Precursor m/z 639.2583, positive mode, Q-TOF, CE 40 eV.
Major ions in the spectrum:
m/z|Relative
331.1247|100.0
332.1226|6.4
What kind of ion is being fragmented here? [2M+Na]+. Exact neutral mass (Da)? 308.1348. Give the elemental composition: C13H19F3N2O3.
